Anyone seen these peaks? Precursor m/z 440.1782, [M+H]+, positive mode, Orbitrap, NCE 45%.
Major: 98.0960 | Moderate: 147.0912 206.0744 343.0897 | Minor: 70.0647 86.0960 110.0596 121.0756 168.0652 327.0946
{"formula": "C21H24F3N3O4", "smiles": "C1CCCCN1Cc1cc(=O)c(OC)cn1CC(=O)Nc1ccc(OC(F)(F)F)cc1"}
